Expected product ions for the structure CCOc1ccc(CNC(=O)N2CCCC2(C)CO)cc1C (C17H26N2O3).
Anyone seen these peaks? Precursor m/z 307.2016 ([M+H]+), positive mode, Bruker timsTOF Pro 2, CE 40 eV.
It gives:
strong (>30%): 121.0658
medium (5-30%): 98.0973 99.0812 116.1080 142.0874 149.0971
weak (<5%): 77.0390 81.0704
CCS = 183.5
